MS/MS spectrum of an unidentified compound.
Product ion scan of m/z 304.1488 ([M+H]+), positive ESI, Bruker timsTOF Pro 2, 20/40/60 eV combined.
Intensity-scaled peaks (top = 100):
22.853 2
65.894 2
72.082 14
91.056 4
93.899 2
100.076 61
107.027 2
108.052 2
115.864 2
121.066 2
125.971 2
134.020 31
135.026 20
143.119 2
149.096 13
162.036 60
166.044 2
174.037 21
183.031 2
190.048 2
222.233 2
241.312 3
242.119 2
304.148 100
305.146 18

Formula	C16H21N3OS
Smiles	c1(-c2ccccc2)csc(CNCC2CN(C)CCO2)n1
